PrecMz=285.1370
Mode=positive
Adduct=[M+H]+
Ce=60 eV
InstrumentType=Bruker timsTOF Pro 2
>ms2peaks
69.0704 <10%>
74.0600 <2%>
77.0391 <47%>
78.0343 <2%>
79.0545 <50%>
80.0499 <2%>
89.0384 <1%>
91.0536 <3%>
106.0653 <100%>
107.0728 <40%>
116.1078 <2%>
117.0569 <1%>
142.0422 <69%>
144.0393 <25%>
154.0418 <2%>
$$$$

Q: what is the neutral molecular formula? C14H21ClN2O2
Structural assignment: Cc1cccc(Cl)c1NC(=O)CNC(CO)C(C)C
